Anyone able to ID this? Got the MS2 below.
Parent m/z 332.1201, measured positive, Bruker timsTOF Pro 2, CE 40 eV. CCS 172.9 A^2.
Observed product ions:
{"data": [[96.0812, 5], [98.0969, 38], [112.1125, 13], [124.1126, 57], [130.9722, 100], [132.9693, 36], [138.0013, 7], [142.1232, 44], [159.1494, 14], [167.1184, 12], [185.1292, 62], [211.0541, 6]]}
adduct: [M+H]+
formula: C14H22ClN3O2S
smiles: C(=O)(NCc1ccc(Cl)s1)NCC(O)CN1CCCCC1
